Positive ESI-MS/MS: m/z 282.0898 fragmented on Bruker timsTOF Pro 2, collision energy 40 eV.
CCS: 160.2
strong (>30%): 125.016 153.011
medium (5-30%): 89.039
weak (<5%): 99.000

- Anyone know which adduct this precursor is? [M+H]+
- Formulas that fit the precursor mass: C14H16ClNO3 (+2.3 ppm), C10H17F2N3S2 (-2.4 ppm), C12H18ClF2NS (+3.1 ppm), C10H14F3N3OS (+5.5 ppm), C8H17ClN5O2P (+6.0 ppm); 35 CHNOPSFCl formulas within 10 ppm
- Identify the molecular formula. C14H16ClNO3
- Parent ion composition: C14H17ClNO3+
- Main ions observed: 153.011 C8H6ClO+; 125.016 C7H6Cl+; 89.039 C7H5+
- Proposed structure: Cc1ccc(C(=O)N(CC(=O)O)CC2CC2)c(Cl)c1
